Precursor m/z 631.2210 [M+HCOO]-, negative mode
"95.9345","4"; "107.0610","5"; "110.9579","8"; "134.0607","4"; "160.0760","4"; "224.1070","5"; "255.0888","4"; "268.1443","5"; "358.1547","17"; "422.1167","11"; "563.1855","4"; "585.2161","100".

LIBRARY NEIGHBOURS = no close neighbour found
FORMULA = C32H34N4O5S
FRAGMENTS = 585.2161 C32H33N4O5S-; 422.1167 C22H20N3O4S-; 268.1443 C16H18N3O-; 160.0760 C10H10NO-; 134.0607 C8H8NO-; 107.0610 C6H7N2-
NEUTRAL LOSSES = CH2O2 (formic acid from the adduct) to 585.2161
SMILES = N(CCNC(=O)c1cccc(C)c1)c1cccc(NS(=O)(=O)c2cc(-c3cccc(C(=O)N(C)C)c3)ccc2OC)c1
NAME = Orexin 2 Receptor Agonist
INSTRUMENT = Orbitrap ID-X, MSn scans merged into one pseudo-MS2
COLLISION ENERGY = stepped or merged NCE 15/20/40/60
